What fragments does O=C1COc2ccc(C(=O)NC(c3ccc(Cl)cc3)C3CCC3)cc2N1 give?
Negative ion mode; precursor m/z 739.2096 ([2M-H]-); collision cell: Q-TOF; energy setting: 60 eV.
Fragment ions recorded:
# Mass, Relative, annotation
369.1016, 100.0, C20H18ClN2O3-
341.1065, 19.8, C19H18ClN2O2-
341.0696, 2.1, C18H14ClN2O3-
339.0903, 3.3, C19H16ClN2O2-
148.0406, 3.0, C8H6NO2-
CCS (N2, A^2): 284.3
